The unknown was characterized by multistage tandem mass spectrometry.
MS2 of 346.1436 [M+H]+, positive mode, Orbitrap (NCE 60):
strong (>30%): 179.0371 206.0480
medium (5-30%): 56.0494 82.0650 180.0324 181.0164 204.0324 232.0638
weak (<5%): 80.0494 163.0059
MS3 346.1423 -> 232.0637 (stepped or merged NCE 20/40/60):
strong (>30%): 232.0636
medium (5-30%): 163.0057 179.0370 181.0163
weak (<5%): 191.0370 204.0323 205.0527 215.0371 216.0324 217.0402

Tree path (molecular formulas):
C17H21ClN5O+ -(C5H10N2O)-> C12H11ClN3+
Question: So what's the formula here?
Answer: C17H20ClN5O
Question: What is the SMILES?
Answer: O=C(CN1CCN(c2ccc3cc(Cl)cnc3n2)CC1)NC1CC1
